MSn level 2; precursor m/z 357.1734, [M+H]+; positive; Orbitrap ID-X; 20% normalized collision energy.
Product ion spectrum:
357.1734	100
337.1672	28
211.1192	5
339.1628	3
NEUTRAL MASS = 356.1660
FRAGMENTS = 337.1672 C16H22FN4O3+, 211.1192 C9H15N4O2+
NEUTRAL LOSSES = FH (hydrogen fluoride) to 337.1672
FORMULA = C16H22F2N4O3
RDBE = 7
GROUPS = amide; morpholine; pyrazole
SMILES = O=C(Nc1ccn(CC(=O)N2CCOCC2)n1)C1CCC(F)(F)CC1
